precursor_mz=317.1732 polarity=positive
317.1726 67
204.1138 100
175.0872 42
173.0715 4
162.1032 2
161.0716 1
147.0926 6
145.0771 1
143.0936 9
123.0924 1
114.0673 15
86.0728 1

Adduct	[M+H]+
Candidate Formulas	C12H21FN6O3 (0.0 ppm), C9H26Cl2N8 (+0.6 ppm), C15H20N6O2 (+3.6 ppm), C16H25FO5 (-8.5 ppm), C12H26F2N2O3S (+8.6 ppm); 30 CHNOPSFCl formulas within 10 ppm
Formula	C15H20N6O2
Smiles	CN(C)c1noc(CNC2CC(=O)N(C)C2c2cccnc2)n1
Instrument	Bruker timsTOF Pro 2
Collision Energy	20 eV
Ccs	174.4
